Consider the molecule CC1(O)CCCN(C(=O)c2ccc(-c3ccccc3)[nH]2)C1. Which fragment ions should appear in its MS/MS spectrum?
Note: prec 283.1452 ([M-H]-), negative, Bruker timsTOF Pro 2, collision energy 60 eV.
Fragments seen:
115.0557 34
140.0510 12 C10H6N-
141.0577 9 C10H7N-
142.0664 100 C10H8N-
CCS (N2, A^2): 167.5
